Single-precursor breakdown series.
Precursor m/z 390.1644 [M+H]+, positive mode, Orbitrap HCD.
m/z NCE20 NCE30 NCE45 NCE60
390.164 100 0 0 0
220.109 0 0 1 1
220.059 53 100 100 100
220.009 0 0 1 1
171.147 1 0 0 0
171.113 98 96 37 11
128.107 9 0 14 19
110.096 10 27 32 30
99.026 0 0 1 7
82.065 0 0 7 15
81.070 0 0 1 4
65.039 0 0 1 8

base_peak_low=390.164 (C20H25FN3O2S+); base_peak_high=220.059 (C12H11FNS+)
1. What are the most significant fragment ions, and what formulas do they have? 220.059 C12H11FNS+; 171.113 C8H15N2O2+; 128.107 C7H14NO+; 110.096 C7H12N+; 82.065 C5H8N+
2. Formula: C20H24FN3O2S
3. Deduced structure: c1cc(-c2nc(C(C)(C)NC(=O)OC3CN4CCC3CC4)cs2)ccc1F
4. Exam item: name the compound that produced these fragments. Ibiglustat
